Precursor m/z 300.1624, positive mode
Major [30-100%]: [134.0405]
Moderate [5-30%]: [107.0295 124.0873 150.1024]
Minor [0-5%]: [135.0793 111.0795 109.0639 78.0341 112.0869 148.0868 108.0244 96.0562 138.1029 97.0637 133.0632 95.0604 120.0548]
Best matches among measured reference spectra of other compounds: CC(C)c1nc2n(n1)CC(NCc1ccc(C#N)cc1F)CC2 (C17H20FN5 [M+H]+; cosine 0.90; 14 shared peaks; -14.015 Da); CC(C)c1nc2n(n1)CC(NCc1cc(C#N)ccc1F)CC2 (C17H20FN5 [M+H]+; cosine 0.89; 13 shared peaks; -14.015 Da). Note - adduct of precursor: [M+H]+. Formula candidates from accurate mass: C16H18FN5 (+1.7 ppm), C15H22FNO4 (+6.1 ppm), C11H24F2N3O2P (-7.7 ppm); 24 CHNOPSFCl formulas within 10 ppm. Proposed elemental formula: C16H18FN5. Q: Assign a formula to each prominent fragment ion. 150.1024 C8H12N3+; 135.0793 C7H9N3+; 134.0405 C8H5FN+; 124.0873 C6H10N3+; 107.0295 C7H4F+. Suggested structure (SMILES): CCc1nc2n(n1)CC(NCc1ccc(C#N)cc1F)CC2. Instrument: Bruker timsTOF Pro 2. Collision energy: 60 eV. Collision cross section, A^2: 174.2.
